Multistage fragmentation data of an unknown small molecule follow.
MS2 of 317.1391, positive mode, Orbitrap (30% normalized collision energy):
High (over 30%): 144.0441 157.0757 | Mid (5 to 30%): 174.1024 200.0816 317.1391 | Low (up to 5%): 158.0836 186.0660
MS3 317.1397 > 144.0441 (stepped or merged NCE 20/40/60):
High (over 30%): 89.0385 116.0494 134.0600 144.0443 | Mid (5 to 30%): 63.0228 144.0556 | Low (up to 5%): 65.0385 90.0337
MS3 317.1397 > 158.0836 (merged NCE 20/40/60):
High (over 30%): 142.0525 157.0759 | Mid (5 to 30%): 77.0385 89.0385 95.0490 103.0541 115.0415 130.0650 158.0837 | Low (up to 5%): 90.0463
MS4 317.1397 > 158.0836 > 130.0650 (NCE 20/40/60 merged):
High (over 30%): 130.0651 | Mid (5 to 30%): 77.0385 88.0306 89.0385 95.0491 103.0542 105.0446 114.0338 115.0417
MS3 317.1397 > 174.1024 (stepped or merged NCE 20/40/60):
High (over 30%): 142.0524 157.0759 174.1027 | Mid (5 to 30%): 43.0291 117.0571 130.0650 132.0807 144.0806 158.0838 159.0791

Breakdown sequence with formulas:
C19H17N4O+ -(C10H11N3)-> C9H6NO+
C19H17N4O+ -(C9H7N2O)-> C10H10N2+ -(CH2N)-> C9H8N+
C19H17N4O+ -(C9H5NO)-> C10H12N3+
1. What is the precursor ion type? [M+H]+
2. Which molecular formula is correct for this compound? C19H16N4O
3. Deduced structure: c1(C=NNC(=O)c2cccc3cc[nH]c23)cn(C)c2ccccc12
